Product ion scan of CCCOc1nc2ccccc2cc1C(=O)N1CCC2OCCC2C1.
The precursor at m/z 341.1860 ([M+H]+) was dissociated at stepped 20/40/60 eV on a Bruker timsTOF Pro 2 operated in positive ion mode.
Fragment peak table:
moz <- c(89.0390, 110.0971, 116.0502, 128.0505, 144.0454, 156.0455, 172.0402, 174.0559, 186.0925, 190.0517, 201.0670, 214.0870, 299.1395, 341.1866)
relInt <- c(4, 2, 34, 17, 3, 3, 100, 23, 3, 3, 5, 54, 56, 24)
CCS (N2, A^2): 183.6
